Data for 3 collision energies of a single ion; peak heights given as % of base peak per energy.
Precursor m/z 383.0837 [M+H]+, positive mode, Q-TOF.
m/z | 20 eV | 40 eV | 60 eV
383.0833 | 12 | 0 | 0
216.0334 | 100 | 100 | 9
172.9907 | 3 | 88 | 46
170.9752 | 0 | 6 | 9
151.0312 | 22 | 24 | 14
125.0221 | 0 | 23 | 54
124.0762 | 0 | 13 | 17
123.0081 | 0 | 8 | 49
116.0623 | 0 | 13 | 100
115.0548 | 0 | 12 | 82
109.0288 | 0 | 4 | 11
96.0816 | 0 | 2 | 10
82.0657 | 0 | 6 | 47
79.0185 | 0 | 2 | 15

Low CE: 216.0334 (C8H10NO4S+) most intense. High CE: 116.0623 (C9H8+) most intense.
formula	C17H19ClN2O4S
smiles	Cc1oc(C(=O)NC2CC2c2cccc(Cl)c2)cc1S(=O)(=O)N(C)C
name	N-[(1R,2S)-2-(3-chlorophenyl)cyclopropyl]-4-(dimethylsulfamoyl)-5-methylfuran-2-carboxamide
